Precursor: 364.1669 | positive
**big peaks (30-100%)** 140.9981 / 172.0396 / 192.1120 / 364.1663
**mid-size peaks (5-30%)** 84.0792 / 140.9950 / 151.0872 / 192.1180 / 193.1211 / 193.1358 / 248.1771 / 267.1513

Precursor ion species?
[M+Na]+
Suggest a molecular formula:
C16H27N3O3S
Determine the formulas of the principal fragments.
248.1771 C14H22N3O+, 192.1120 C10H14N3O+, 151.0872 C8H11N2O+, 140.9981 C4H6NaO2S+, 84.0792 C5H10N+
RDBE:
5
SMILES:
CC(C)c1cc(C(=O)N(C)C2CCS(=O)(=O)C2)nn1C(C)(C)C
Name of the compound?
1-tert-butyl-N-(1,1-dioxo-1lambda6-thiolan-3-yl)-N-methyl-5-(propan-2-yl)-1H-pyrazole-3-carboxamide
Instrument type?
Bruker timsTOF Pro 2
Which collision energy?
40 eV
Collision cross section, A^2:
193.6
